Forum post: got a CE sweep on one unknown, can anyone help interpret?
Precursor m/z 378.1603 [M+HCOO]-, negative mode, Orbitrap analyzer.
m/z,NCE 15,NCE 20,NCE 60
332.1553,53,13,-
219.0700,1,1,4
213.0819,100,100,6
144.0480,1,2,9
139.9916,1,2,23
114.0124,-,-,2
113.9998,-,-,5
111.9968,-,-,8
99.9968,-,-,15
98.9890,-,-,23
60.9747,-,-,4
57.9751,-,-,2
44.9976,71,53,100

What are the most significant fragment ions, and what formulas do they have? 332.1553 C16H22N5OS-, 213.0819 C8H13N4OS-, 139.9916 C4H2N3OS-, 99.9968 C2H2N3S-, 98.9890 C2HN3S-. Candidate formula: C16H23N5OS. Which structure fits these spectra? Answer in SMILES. Cc1ccc(CNn2cnnc2SCC(=O)NC(C)(C)C)cc1.
